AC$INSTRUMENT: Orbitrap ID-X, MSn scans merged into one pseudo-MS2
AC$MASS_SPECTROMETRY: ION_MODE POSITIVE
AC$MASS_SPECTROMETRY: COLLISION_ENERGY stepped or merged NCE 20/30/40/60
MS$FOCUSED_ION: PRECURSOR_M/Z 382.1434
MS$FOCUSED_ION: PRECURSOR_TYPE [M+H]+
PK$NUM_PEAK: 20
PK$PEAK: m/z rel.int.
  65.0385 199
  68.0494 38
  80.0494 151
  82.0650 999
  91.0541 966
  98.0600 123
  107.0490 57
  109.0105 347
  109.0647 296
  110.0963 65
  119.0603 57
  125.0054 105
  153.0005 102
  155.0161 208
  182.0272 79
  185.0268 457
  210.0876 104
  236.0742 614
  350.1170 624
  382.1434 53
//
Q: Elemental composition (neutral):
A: C17H23N3O5S
Q: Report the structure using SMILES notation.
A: COCc1ccccc1S(=O)(=O)N1CCC(C2(C)NC(=O)NC2=O)CC1
